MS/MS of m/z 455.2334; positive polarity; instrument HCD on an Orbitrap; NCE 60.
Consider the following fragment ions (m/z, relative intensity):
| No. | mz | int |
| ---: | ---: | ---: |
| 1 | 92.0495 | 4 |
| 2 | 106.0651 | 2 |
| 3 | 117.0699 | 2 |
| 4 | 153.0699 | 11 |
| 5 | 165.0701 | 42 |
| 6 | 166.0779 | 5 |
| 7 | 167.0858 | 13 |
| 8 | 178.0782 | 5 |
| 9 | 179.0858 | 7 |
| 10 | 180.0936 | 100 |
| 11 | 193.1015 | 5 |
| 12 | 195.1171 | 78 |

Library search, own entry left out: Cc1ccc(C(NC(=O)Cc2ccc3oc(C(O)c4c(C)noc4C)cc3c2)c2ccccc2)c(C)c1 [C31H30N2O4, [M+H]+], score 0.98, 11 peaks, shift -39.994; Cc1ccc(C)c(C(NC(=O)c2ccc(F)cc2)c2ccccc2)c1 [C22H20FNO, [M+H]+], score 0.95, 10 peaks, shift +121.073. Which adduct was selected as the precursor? [M+H]+. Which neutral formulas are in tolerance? C23H44Cl2S2 (-0.1 ppm), C29H30N2O3 (+1.1 ppm), C27H32F2N2S (+1.5 ppm), C20H40FN2O2PS2 (+1.8 ppm); 75 CHNOPSFCl formulas within 5 ppm. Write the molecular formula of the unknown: C29H30N2O3. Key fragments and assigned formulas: 195.1171 C15H15+; 193.1015 C15H13+; 180.0936 C14H12+; 179.0858 C14H11+; 178.0782 C14H10+; 92.0495 C6H6N+. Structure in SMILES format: c1(C)ccc(C(NC(=O)Cc2ccc(OCc3c(C)noc3C)cc2)c2ccccc2)c(C)c1.
